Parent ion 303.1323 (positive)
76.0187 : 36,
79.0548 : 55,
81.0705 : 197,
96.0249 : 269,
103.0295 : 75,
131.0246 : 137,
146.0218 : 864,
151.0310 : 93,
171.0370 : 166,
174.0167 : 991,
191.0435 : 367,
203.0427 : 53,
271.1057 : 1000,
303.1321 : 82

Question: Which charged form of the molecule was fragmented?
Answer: [M+H]+
Question: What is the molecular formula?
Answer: C14H17F3N2O2
Question: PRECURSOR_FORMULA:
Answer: C14H18F3N2O2+
Question: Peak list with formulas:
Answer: 271.1057 C13H14F3N2O+, 191.0435 C7H6F3N2O+, 174.0167 C7H3F3NO+, 146.0218 C6H3F3N+, 81.0705 C6H9+
Question: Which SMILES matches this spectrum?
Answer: COC1CCCC(NC(=O)c2cccnc2C(F)(F)F)C1
Question: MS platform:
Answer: Bruker timsTOF Pro 2
Question: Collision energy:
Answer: 20/40/60 eV combined
